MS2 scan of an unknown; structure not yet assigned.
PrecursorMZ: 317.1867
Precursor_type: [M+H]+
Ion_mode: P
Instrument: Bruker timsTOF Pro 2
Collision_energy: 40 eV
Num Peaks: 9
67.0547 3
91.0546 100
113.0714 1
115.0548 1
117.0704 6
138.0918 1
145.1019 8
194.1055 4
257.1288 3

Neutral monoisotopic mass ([M+H]+): 317.1867 - 1.0073 = 316.1794 Da
Mass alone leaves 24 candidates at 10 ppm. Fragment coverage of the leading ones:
C11H24N8OS +0.1 ppm, 99%
C18H24N2O3 +2.3 ppm, 100%
C12H25N6O2P +5.6 ppm, 99%
C11H21FN8O2 +7.2 ppm, 99%
C13H22F2N6O -9.1 ppm, 97%
Result: C18H24N2O3 (+2.3 ppm, RDBE 8). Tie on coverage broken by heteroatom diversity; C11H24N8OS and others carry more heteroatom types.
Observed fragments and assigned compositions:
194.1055 C10H14N2O2+, loss of C8H11O
145.1019 C11H13+, loss of C7H12N2O3
117.0704 C9H9+, loss of C9H16N2O3
91.0546 C7H7+, loss of C11H18N2O3; benzyl/tropylium
67.0547 C5H7+, loss of C13H18N2O3
It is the C18H24N2O3 compound drawn as COC(=O)N1CCC(NC(=O)C2(Cc3ccccc3)CCC2)C1.
